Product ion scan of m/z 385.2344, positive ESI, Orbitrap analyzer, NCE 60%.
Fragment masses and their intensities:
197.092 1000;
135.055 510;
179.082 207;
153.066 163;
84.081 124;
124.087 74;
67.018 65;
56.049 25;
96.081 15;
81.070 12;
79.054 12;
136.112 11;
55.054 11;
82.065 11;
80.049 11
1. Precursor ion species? [M+H]+
2. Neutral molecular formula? C20H28N6O2
3. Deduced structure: C1(n2nnc3c2CCCC3)CCN(C(=O)c2n[nH]c3c2CC(C)OC3C)CC1
